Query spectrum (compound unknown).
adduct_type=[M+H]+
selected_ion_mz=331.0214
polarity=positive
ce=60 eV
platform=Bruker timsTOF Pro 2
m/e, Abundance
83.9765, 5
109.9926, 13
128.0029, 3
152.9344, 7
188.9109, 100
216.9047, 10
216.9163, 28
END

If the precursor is [M+H]+, then M = 331.0214 - 1.0073 = 330.0141 Da.
The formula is C13H16BrClN2O (+2.0 ppm, RDBE 6).
Product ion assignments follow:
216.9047 C7H3BrClO+, loss of C6H14N2
188.9109 C6H3BrCl+, loss of C7H14N2O
152.9344 C6H2Br+, loss of C7H15ClN2O
109.9926 C6H3Cl+, loss of C7H14BrN2O
Parts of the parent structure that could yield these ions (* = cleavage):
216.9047 *C(=O)c1cc(Cl)ccc1Br
188.9109 *c1cc(Cl)ccc1Br
152.9344 *c1ccc(Br)c(*)c1
109.9926 *c1ccc(Cl)cc1*
Final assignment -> 1-[1-(2-bromo-5-chlorobenzoyl)piperidin-4-yl]methanamine, C13H16BrClN2O, NCC1CCN(C(=O)c2cc(Cl)ccc2Br)CC1
